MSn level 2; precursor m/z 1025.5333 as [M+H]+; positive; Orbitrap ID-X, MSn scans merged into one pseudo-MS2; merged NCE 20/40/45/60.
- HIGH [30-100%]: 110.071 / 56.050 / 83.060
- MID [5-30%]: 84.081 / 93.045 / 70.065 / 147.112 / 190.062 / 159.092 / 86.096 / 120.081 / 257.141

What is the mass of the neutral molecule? 1024.5243. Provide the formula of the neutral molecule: C50H68N14O10. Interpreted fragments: 159.092 C10H11N2+, 110.071 C5H8N3+, 83.060 C4H7N2+. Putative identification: Bremelanotide. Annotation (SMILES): C1(=O)NC(Cc2c[nH]c3ccccc23)C(=O)NC(C(=O)O)CCCCNC(=O)CC(NC(=O)C(CCCC)NC(C)=O)C(=O)NC(Cc2cnc[nH]2)C(=O)NC(Cc2ccccc2)C(=O)NC1CCCN=C(N)N.
